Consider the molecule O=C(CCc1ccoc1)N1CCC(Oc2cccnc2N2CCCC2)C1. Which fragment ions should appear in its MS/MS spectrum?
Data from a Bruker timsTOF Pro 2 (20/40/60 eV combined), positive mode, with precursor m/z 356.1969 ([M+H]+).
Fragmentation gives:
356.1977 100%,
165.1029 81%,
123.0559 32%,
163.0871 18%,
70.0652 9%,
82.0288 7%,
111.0558 4%,
95.0511 4%
Collision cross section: 177.6
